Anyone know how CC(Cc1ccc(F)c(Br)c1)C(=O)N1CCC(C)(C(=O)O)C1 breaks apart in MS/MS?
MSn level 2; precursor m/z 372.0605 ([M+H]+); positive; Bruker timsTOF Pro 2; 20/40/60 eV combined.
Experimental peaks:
84.0817 32 C5H10N+
107.0300 2 C7H4F+
108.0377 7 C7H5F+
112.0763 16 C6H10NO+
130.0868 47 C6H12NO2+
135.0611 13 C9H8F+
136.0686 15 C9H9F+
186.9558 100 C7H5BrF+
214.9871 19 C9H9BrF+
326.0556 4 C15H18BrFNO+
372.0614 48 C16H20BrFNO3+
Collision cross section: 172.5
